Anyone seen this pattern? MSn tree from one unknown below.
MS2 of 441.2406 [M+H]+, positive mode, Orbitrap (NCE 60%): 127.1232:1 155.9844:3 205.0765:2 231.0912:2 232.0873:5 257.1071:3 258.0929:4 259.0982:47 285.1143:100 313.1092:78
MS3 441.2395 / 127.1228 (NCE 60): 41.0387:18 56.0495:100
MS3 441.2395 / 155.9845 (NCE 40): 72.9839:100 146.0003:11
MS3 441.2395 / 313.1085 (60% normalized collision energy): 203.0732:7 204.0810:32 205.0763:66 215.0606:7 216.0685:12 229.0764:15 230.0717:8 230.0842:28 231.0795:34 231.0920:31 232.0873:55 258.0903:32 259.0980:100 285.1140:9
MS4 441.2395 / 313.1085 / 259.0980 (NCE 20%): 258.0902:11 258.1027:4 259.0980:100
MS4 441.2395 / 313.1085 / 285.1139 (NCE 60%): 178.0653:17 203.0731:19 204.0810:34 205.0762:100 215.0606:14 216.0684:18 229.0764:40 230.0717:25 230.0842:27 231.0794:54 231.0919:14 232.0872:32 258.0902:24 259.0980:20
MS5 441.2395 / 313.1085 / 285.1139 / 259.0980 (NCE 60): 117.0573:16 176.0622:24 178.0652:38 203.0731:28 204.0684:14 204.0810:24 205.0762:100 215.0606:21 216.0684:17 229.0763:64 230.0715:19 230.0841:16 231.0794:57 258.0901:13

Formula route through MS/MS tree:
C26H29N6O+, minus C19H14N4O gives C7H15N2+
C26H29N6O+, minus C7H16N2 gives C19H13N4O+, minus CO gives C18H13N4+, minus C2H2 gives C16H11N4+
Question: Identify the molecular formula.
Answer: C26H28N6O
Question: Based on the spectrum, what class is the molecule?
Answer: Benzopyrazoles / Indazoles
Question: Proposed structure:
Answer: CC(C)N1CCN(Cc2cnc(-c3cc(-c4cccc5[nH]ccc45)cc4[nH]ncc34)o2)CC1
Question: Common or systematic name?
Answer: nemiralisib
